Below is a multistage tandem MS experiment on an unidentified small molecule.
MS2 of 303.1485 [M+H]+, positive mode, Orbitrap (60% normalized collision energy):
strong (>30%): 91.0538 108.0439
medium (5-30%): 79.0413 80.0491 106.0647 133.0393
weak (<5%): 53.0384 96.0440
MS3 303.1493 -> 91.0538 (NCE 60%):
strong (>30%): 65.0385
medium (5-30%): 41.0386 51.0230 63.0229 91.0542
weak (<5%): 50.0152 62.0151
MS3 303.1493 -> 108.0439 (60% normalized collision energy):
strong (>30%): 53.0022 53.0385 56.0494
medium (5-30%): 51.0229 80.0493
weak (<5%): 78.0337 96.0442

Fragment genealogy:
C20H19N2O+ -(C13H12N2O)-> C7H7+
C20H19N2O+ -(C14H13N)-> C6H6NO+
FORMULA: C20H18N2O
SMILES: O=C(c1cccnc1)N(Cc1ccccc1)Cc1ccccc1
